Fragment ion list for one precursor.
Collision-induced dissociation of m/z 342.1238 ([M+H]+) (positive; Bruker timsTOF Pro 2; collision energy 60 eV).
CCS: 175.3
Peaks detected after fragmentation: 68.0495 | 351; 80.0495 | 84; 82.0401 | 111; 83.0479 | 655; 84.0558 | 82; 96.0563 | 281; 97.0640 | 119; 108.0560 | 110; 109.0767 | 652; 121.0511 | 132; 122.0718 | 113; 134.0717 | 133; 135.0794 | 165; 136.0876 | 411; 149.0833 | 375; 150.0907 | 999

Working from [M+H]+: M = 342.1238 - 1.0073 = 341.1165 Da.
Of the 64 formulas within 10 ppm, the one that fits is C13H19N5O4S (+2.2 ppm, RDBE 7).
Main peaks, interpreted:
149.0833 C7H9N4+, loss of C6H11NO4S
136.0876 C7H10N3+, loss of C6H10N2O4S
134.0717 C7H8N3+, loss of C6H12N2O4S
122.0718 C6H8N3+, loss of C7H12N2O4S
121.0511 C5H5N4+, loss of C8H15NO4S
108.0560 C5H6N3+, loss of C8H14N2O4S
96.0563 C4H6N3+, loss of C9H14N2O4S
82.0401 C3H4N3+, loss of C10H16N2O4S
68.0495 C4H6N+, loss of C9H14N4O4S
Taken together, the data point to COCc1nc2n(n1)CCCC2NS(=O)(=O)c1c(C)noc1C (C13H19N5O4S).
